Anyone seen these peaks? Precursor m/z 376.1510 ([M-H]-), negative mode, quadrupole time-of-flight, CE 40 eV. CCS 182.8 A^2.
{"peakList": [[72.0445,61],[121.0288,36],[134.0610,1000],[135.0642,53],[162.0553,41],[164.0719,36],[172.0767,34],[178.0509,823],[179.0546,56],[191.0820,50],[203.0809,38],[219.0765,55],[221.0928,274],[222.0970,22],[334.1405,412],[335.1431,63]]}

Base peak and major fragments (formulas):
334.1405 C16H20N3O5-; 178.0509 C9H8NO3-; 134.0610 C8H8NO-
Give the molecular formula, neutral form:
C18H23N3O6
Number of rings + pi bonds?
9
Can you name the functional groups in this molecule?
carboxylic acid; amide; benzene ring; morpholine
Give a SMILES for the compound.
CNC(=O)c1cccc(C(=O)N2CCOC(CN(CC(=O)O)C(C)=O)C2)c1
